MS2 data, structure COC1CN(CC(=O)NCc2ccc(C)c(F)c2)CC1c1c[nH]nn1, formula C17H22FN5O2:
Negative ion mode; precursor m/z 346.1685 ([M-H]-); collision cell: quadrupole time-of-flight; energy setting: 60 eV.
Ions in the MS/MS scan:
x <- c(90.034, 91.030, 94.040, 104.037, 105.045, 107.048, 107.060, 109.045, 118.039, 120.056, 133.052, 135.067, 147.068, 149.083, 167.096, 180.083)
h <- c(9, 8, 39, 72, 37, 63, 8, 62, 13, 34, 100, 34, 9, 39, 12, 9)
ion <- c(NA, "C5H3N2-", "C4H4N3-", NA, "C6H5N2-", NA, "C6H7N2-", "C7H6F-", "C6H4N3-", "C6H6N3-", NA, NA, NA, NA, NA, NA)
Ion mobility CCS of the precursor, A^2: 257.2
